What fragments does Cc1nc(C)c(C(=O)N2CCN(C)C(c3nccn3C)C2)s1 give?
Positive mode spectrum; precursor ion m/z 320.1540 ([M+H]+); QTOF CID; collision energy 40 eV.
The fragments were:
[83.060,31]|[97.076,18]|[98.084,16]|[112.022,16]|[140.017,100]|[142.013,5]|[164.095,4]|[197.075,10]|[238.101,14]
